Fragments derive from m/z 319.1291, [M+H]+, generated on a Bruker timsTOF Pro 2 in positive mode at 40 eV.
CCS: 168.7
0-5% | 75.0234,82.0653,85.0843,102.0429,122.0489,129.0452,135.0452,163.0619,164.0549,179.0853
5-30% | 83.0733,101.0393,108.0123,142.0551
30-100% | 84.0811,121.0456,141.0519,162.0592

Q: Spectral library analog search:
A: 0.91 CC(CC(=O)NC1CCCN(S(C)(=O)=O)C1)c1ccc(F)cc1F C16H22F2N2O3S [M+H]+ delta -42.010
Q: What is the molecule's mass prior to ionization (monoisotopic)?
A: 318.1214
Q: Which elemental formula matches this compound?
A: C14H20F2N2O2S
Q: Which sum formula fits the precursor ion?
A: C14H21F2N2O2S+
Q: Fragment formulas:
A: 162.0592 C6H12NO2S+; 141.0519 C8H7F2+; 84.0811 C5H10N+
Q: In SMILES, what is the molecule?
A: CC(NCC1CCCN1S(C)(=O)=O)c1cc(F)cc(F)c1
